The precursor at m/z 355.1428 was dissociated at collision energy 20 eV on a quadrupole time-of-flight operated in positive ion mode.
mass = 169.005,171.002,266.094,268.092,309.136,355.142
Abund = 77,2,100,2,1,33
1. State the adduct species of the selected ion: [M+H]+
2. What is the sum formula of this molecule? C17H23ClN2O4
3. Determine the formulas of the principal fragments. 266.094 C14H17ClNO2+, 169.005 C8H6ClO2+
4. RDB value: 7
5. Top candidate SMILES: COc1cc(Cl)ccc1C(=O)N1CCCC(N(C)CC(=O)O)CC1
